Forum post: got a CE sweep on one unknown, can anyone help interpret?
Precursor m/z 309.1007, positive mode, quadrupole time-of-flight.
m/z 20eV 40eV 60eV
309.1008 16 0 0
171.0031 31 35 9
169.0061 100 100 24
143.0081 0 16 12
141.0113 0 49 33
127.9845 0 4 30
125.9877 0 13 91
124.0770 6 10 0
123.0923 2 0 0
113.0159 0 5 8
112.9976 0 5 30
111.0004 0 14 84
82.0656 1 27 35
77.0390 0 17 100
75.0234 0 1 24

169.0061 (C8H6ClO2+) dominates at low energy and 77.0390 (C6H5+) at high energy.
ADDUCT	[M+H]+
FRAGMENTS	169.0061 C8H6ClO2+; 141.0113 C7H6ClO+; 125.9877 C6H3ClO+; 124.0770 C7H10NO+; 111.0004 C6H4Cl+; 82.0656 C5H8N+; 77.0390 C6H5+; 75.0234 C6H3+
FORMULA	C15H17ClN2O3
SMILES	COc1cc(C(=O)NCCc2c(C)noc2C)ccc1Cl
